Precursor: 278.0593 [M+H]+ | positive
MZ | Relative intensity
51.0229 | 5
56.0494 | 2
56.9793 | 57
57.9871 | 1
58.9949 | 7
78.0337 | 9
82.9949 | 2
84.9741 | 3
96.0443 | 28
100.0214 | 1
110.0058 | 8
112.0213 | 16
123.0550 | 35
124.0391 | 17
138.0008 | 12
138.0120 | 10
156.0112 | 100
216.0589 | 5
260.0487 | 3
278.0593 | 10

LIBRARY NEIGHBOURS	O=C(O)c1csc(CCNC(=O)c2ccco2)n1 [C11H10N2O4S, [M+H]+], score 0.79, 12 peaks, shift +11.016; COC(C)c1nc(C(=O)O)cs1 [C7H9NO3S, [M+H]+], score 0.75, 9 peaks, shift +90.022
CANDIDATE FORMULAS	C12H11N3O3S (-0.3 ppm), C11H13ClFNO4 (+1.1 ppm), C7H12ClN7OS (+2.8 ppm); 23 CHNOPSFCl formulas within 5 ppm
FORMULA	C12H11N3O3S
FRAGMENTS	156.0112 C6H6NO2S+; 138.0008 C6H4NOS+; 123.0550 C6H7N2O+; 112.0213 C5H6NS+; 78.0337 C5H4N+
SMILES	O=C(O)c1csc(CCNC(=O)c2ccccn2)n1
INSTRUMENT	Orbitrap ID-X, MSn scans merged into one pseudo-MS2
COLLISION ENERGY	stepped or merged NCE 20/30/40/60
